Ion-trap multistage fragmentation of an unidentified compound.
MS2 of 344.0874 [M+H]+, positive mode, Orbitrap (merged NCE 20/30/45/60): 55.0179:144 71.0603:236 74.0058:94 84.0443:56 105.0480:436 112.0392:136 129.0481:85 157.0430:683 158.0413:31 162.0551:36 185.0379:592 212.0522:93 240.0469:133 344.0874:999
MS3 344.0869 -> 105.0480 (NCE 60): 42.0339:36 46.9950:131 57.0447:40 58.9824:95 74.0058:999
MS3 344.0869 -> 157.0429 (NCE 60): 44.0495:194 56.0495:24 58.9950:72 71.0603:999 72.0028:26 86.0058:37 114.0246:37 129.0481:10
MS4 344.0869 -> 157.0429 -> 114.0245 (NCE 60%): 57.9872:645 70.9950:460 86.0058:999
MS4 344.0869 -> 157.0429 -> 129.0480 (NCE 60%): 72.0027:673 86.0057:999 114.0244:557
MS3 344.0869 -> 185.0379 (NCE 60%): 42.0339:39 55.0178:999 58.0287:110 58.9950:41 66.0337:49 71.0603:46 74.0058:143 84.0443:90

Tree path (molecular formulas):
C14H16F2N3O3S+ -(C11H7F2NO3)-> C3H9N2S+
C14H16F2N3O3S+ -(C8H7F2NO2)-> C6H9N2OS+ -(C2H3O)-> C4H6N2S+
C14H16F2N3O3S+ -(C8H7F2NO2)-> C6H9N2OS+ -(CO)-> C5H9N2S+
C14H16F2N3O3S+ -(C7H7F2NO)-> C7H9N2O2S+
1. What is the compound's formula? C14H15F2N3O3S
2. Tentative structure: CN=C1SC(CC(=O)Nc2ccc(OC(F)F)cc2)C(=O)N1C
